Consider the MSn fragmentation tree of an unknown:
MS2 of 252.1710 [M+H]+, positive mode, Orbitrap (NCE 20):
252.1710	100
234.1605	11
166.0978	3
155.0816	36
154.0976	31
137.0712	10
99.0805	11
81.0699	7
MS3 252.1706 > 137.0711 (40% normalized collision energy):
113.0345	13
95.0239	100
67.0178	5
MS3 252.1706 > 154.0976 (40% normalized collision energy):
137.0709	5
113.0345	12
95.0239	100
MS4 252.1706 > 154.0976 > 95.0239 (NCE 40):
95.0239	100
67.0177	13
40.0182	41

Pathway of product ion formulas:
C13H22N3O2+ -(C6H13NO)-> C7H9N2O+
C13H22N3O2+ -(C6H10O)-> C7H12N3O+ -(C3H9N)-> C4H3N2O+
1. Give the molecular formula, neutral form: C13H21N3O2
2. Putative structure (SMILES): CC(C)n1ccc(C(=O)NCC2CCCCO2)n1
